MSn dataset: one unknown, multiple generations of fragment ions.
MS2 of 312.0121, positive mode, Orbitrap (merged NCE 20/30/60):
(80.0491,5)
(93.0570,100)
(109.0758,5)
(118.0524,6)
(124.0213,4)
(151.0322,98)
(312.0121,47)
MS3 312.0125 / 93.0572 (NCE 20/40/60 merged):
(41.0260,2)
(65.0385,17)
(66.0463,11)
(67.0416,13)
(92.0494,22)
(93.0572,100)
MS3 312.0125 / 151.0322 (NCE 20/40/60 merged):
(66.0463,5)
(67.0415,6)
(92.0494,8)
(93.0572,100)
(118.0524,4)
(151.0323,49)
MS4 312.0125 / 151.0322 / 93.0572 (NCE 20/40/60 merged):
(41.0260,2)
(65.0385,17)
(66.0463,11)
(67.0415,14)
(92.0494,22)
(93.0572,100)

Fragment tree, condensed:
C13H12Cl2N3S+, minus C7H5Cl2N2S gives C6H7N+
C13H12Cl2N3S+, minus C6H5Cl2N gives C7H7N2S+, minus CNS gives C6H7N+
ADDUCT: [M+H]+
FORMULA: C13H11Cl2N3S
NAME: 1-(2,4-dichlorophenyl)-3-(pyridin-4-ylmethyl)thiourea
SMILES: Clc1ccc(NC(=S)NCc2ccncc2)c(Cl)c1
